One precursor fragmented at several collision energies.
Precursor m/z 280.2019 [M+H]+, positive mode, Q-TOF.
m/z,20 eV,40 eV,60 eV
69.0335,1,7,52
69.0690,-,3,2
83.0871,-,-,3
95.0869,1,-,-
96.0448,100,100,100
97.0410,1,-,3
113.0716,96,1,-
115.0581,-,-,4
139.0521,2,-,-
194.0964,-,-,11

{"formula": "C15H25N3O2", "smiles": "Cc1ocnc1CNC(=O)NC1CCCCC1C(C)C"}
